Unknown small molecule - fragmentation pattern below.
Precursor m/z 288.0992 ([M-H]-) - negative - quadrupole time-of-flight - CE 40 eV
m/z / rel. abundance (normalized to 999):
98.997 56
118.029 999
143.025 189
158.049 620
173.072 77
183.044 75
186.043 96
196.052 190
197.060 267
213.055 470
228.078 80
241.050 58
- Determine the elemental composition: C14H15N3O4
- Substructures: ester, amide, methoxy, benzene ring, pyrazole
- What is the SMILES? [nH]1nc(-c2ccc(OC)cc2)cc1C(=O)NCC(=O)OC
